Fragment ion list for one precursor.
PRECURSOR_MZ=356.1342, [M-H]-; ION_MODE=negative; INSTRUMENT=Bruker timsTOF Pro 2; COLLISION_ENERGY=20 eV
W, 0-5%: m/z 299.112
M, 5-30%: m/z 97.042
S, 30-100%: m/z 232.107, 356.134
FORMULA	C15H18F3N5O2
SMILES	Cc1conc1NC(=O)N(C)CC1CCc2nc(C(F)(F)F)cn2C1
